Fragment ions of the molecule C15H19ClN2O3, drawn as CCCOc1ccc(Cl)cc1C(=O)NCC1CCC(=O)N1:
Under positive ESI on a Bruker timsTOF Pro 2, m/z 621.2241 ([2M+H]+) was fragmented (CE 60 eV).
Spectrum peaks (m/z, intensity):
dominant | 141.0106 [C7H6ClO+]	153.0106 [C8H6ClO+]	154.9899 [C7H4ClO2+]	169.0417 [C9H10ClO+]	197.0370 [C10H10ClO2+]
Ion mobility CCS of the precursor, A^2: 235.9
